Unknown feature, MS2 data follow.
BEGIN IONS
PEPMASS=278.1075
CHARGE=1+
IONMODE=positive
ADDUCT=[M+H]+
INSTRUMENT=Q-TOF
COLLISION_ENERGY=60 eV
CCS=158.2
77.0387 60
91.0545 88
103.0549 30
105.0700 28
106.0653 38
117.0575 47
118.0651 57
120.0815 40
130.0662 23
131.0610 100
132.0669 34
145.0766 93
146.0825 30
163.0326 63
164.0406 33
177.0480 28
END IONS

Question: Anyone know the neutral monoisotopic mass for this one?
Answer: 277.0997
Question: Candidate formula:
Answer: C12H15N5OS
Question: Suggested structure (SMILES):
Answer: n1nnn(-c2c(C)cccc2C)c1SC(C)C(N)=O
Question: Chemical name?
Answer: 2-{[1-(2,6-dimethylphenyl)-1H-1,2,3,4-tetrazol-5-yl]sulfanyl}propanamide
